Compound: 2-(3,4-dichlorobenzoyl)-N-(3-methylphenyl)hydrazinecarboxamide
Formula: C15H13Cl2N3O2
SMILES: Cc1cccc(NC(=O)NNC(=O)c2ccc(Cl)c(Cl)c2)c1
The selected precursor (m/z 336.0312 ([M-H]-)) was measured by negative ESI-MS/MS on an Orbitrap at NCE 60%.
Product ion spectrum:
41.9980: 14, 57.0088: 97, 131.0244: 2, 144.9609: 11, 202.9774: 100
